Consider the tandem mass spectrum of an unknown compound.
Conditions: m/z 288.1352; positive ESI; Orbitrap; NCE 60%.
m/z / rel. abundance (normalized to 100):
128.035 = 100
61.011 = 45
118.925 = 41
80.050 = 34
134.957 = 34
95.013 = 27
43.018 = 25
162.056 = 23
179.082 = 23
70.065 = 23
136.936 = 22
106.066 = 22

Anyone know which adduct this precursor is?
[M+H-H2O]+
Monoisotopic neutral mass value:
305.1376
Best-fit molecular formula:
C15H19N3O4
Unsaturation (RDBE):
8
What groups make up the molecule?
amide, alcohol, tertiary amine, piperazine, furan
Best-matching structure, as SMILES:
C(C(O)c1ccco1)N1CCN(C(=O)c2cc(C)on2)CC1
